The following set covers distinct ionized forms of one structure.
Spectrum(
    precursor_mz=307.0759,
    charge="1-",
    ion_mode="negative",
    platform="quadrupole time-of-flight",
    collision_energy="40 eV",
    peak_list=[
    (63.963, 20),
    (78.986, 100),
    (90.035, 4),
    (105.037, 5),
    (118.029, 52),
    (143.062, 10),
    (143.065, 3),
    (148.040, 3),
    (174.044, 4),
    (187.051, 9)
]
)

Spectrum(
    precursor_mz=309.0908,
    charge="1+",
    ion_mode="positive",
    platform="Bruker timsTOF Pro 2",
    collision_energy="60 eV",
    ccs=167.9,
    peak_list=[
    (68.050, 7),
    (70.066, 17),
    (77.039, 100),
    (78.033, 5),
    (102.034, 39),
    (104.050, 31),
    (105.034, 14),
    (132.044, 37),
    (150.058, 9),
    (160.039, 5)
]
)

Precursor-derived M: 308.0832 from 307.0759 as [M-H]-; 308.0835 from 309.0908 as [M+H]+.
formula: C14H16N2O4S
fragments: from the [M-H]- precursor, 187.051 C10H7N2O2-, 143.062 C9H7N2-, 118.029 C7H4NO-, 78.986 CH3O2S-, 63.963 O2S-
smiles: CS(=O)(=O)C1CCN(C(=O)Cc2noc3ccccc23)C1
